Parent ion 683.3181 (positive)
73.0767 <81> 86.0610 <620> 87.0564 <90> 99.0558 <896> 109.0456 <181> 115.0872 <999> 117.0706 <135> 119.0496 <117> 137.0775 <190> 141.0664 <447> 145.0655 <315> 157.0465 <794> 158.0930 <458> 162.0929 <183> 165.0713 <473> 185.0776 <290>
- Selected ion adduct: [2M+H]+
- Neutral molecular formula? C16H21F2N3O3
- Resolved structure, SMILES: C1(=O)CCN(C(=O)NC(CC)c2ccccc2OC(F)F)CCN1
- MS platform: Bruker timsTOF Pro 2
- Collision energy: 60 eV
- CCS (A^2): 239.0
